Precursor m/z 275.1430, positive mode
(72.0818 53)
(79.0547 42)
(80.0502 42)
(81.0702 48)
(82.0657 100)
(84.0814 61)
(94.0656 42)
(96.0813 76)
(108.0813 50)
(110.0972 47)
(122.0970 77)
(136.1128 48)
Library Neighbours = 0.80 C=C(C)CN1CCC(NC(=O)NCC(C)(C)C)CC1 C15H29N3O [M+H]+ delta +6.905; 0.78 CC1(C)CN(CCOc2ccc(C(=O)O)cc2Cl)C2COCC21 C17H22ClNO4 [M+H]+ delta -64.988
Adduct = [M+H]+
Neutral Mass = 274.1351
Candidate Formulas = C12H22N2O3S (+2.2 ppm), C8H21F2N4O2P (-4.7 ppm), C9H21ClF2N4O (-5.4 ppm); 17 CHNOPSFCl formulas within 10 ppm
Formula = C12H22N2O3S
Fragments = 136.1128 C9H14N+, 122.0970 C8H12N+, 108.0813 C7H10N+, 96.0813 C6H10N+, 84.0814 C5H10N+, 82.0657 C5H8N+, 81.0702 C6H9+, 72.0818 C4H10N+
Groups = amide, sulfone, tertiary amine, pyrrolidine
Smiles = CCN1CCC2CCC(C1)N2C(=O)CS(C)(=O)=O
Instrument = Bruker timsTOF Pro 2
Collision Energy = 60 eV
Ccs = 157.3
